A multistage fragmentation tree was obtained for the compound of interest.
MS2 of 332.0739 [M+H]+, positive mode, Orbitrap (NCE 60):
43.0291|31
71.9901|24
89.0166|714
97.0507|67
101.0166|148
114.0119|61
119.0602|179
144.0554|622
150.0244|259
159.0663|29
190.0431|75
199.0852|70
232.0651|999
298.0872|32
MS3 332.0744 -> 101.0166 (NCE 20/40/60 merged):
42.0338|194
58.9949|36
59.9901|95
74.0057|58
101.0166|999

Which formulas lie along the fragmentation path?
C13H14N7S2+ -(C10H9N5S)-> C3H5N2S+
- Empirical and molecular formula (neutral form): C13H13N7S2
- Structure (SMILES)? Cc1nnc(SCc2nc(N)nc(Nc3ccccc3)n2)s1
